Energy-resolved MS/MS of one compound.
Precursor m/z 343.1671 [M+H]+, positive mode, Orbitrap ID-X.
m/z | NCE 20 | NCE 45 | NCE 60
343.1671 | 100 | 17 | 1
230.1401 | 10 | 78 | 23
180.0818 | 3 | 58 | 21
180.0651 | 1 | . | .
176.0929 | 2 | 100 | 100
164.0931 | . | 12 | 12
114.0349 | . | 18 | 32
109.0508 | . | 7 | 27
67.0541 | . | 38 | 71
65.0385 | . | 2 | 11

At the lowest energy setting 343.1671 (C17H20FN6O+) is the base peak; at the highest, 176.0929 (C8H10N5+) is.
Question: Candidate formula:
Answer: C17H19FN6O
Question: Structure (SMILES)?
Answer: Cc1nc2ncnn2c(N2CCC(COc3ccc(F)cn3)C2)c1C
